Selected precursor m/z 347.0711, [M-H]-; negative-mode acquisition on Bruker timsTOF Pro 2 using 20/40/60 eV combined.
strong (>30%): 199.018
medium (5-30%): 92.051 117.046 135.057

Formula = C16H16N2O5S
Smiles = NC(=O)c1ccc(S(=O)(=O)NCC(C(=O)O)c2ccccc2)cc1
